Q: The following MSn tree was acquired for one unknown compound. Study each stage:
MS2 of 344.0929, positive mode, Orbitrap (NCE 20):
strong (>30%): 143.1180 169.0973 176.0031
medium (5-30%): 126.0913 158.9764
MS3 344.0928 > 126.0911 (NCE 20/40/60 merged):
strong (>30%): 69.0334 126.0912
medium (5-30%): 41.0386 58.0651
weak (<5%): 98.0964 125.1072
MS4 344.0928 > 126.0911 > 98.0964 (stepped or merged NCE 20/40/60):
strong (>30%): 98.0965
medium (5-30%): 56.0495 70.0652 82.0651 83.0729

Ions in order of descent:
C15H20Cl2N3O2+ -(C8H8Cl2N2O)-> C7H12NO+ -(CO)-> C6H12N+
Adduct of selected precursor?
[M+H]+
What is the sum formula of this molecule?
C15H19Cl2N3O2
Top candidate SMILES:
CC(CN1CCCC1=O)NC(=O)NCc1cccc(Cl)c1Cl
